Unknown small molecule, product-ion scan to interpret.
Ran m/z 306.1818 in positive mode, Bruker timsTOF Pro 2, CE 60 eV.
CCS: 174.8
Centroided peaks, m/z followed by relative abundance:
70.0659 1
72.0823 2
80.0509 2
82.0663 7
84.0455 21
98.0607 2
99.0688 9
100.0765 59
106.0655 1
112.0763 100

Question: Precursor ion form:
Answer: [M+H]+
Question: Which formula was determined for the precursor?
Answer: C16H24N3O3+
Question: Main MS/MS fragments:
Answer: 112.0763 C6H10NO+, 100.0765 C5H10NO+, 84.0455 C4H6NO+
Question: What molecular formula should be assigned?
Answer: C16H23N3O3
Question: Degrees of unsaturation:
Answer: 7
Question: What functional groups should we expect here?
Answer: amide, tertiary amine, benzene ring, morpholine
Question: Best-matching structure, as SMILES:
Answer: CCc1cccc(NC(=O)CN2CCOC(C)C2C(N)=O)c1
